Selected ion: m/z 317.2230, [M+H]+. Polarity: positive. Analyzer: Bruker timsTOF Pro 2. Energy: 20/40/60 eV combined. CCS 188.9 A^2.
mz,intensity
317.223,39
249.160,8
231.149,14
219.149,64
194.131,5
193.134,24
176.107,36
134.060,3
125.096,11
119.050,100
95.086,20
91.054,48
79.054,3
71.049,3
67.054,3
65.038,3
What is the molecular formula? C19H28N2O2. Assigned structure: CCCNC(=O)c1cccc(CNC2CCOC3(CCC3)C2)c1.
